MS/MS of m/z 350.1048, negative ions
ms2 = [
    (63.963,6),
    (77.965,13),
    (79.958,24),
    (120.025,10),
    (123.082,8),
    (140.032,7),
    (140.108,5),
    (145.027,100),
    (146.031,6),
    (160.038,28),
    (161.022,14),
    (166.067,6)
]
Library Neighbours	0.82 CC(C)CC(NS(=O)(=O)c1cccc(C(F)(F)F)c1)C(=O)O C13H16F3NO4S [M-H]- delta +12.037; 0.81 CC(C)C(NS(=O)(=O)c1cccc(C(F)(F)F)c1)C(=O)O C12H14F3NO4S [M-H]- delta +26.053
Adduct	[M-H]-
Neutral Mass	351.1116
Candidate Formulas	C15H20F3NO3S (+1.4 ppm), C12H18F5NO5 (+4.5 ppm), C17H21NO5S (-5.6 ppm); 83 CHNOPSFCl formulas within 10 ppm
Formula	C15H20F3NO3S
Precursor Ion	C15H19F3NO3S-
Groups	alcohol, sulfonamide, benzene ring, trifluoromethyl
Smiles	C1CCCC(NS(=O)(=O)c2ccccc2C(F)(F)F)C(CO)C1
Instrument	Bruker timsTOF Pro 2
Collision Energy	60 eV
Ccs	170.1
